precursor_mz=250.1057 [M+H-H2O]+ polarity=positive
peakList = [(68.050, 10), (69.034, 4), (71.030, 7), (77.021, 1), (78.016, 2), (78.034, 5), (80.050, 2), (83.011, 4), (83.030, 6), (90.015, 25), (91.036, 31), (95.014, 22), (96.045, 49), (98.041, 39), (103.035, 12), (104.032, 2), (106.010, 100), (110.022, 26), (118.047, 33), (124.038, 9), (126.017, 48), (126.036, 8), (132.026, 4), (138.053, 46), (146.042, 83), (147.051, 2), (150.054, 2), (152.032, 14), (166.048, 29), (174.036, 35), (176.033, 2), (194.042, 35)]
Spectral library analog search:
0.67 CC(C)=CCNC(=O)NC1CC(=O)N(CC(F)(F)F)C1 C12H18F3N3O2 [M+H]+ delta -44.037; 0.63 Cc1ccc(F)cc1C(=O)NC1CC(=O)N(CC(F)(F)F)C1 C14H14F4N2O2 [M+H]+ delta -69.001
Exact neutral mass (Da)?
267.1082
Candidate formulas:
C11H16F3NO3 (+2.8 ppm), C7H15F2N7S (+4.6 ppm), C8H17N3O7 (+8.8 ppm); 14 CHNOPSFCl formulas within 10 ppm
Which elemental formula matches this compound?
C11H16F3NO3
Tentative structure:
C(=O)(C1CC1C(=O)O)N(CCCC)CC(F)(F)F
Instrument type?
Bruker timsTOF Pro 2
Collision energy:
40 eV
Collision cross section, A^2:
148.6
